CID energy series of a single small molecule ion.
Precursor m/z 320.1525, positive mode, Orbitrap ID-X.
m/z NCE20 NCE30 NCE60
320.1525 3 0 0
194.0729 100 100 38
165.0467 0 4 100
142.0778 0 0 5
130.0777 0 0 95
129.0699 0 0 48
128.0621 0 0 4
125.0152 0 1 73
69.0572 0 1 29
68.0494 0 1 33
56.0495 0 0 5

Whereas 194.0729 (C11H13ClN+) is the most intense fragment under gentle conditions, 165.0467 (C10H10Cl+) prevails under harsh ones.
1. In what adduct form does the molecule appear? [M+H]+
2. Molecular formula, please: C17H22ClN3O
3. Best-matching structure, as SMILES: CC(C)(C)c1nnc(CN2CCCC2c2ccccc2Cl)o1
